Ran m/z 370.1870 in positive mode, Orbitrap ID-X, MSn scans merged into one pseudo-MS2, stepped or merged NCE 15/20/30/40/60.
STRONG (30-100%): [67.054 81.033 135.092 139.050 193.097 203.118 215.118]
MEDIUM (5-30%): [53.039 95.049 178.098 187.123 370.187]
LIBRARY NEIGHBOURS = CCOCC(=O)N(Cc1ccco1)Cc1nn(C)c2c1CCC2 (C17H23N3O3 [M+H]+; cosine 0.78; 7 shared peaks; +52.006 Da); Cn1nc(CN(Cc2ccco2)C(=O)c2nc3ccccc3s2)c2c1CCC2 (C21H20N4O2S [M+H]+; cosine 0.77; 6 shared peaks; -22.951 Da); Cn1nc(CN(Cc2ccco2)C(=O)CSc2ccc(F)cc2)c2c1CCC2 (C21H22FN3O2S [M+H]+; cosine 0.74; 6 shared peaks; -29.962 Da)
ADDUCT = [M+H]+
NEUTRAL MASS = 369.1801
CANDIDATE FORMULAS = C19H23N5O3 (-1.0 ppm), C15H27F3N3O2P (+1.2 ppm), C18H27NO7 (+2.6 ppm); 26 CHNOPSFCl formulas within 5 ppm
FORMULA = C19H23N5O3
SMILES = COc1nn(C)cc1C(=O)N(Cc1ccco1)Cc1nn(C)c2c1CCC2
